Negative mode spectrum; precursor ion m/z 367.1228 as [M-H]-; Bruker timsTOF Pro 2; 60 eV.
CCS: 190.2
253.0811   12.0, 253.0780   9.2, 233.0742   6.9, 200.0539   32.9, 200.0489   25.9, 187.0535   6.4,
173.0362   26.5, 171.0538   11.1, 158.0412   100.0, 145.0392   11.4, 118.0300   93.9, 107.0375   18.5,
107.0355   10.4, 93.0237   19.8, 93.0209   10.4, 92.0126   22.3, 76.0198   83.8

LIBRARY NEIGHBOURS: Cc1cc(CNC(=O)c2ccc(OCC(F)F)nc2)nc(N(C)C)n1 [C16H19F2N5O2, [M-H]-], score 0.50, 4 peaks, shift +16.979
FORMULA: C16H18F2N4O4
FRAGMENTS: 253.0811 C12H11F2N2O2-, 118.0300 C7H4NO-, 92.0126 C5H2NO-, 76.0198 C5H2N-
RDBE: 9
SMILES: Cc1noc(C2(NC(=O)c3ccc(OCC(F)F)nc3)CCOCC2)n1
